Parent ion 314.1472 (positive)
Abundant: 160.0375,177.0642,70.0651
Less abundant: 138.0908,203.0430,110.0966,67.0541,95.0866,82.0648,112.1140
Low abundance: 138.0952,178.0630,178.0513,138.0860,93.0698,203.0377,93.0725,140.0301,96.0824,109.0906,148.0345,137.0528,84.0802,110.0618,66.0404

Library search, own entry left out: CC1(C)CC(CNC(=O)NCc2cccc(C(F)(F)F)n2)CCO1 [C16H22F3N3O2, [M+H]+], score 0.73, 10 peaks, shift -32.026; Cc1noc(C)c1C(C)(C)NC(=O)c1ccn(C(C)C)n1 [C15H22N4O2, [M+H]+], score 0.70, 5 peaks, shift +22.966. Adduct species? [M+H]+. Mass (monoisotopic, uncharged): 313.1402. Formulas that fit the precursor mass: C15H18F3N3O (-0.9 ppm), C13H23N5S2 (+1.4 ppm), C10H16FN9O2 (-3.8 ppm), C12H28ClN3S2 (-4.5 ppm); 34 CHNOPSFCl formulas within 10 ppm. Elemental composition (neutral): C15H18F3N3O. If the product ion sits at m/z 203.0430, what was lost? C7H13N. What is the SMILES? O=C(NCc1cccc(C(F)(F)F)n1)NCC1CC1C1CC1. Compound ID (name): rac-3-{[(1R,2S)-[1,1'-bi(cyclopropane)]-2-yl]methyl}-1-{[6-(trifluoromethyl)pyridin-2-yl]methyl}urea. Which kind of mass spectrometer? Bruker timsTOF Pro 2. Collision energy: 40 eV. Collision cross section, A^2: 166.0.
